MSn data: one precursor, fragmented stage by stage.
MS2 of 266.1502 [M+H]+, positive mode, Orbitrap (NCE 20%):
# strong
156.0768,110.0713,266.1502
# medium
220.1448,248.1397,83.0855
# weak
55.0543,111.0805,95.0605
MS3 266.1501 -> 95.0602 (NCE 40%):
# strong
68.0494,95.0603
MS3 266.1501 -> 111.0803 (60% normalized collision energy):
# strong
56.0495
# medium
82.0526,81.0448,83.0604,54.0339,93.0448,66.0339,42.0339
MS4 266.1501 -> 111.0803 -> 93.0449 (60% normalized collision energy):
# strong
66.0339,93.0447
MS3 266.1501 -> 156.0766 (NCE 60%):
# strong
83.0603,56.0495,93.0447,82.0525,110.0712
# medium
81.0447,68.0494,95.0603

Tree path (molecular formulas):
C13H20N3O3+ -(C8H13NO3)-> C5H7N2+
C13H20N3O3+ -(C6H9N3O2)-> C7H11O+
C13H20N3O3+ -(C7H10O)-> C6H10N3O2+
{"formula": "C13H19N3O3", "smiles": "CC1(C)CC(C(=O)NC(Cc2cnc[nH]2)C(=O)O)C1"}
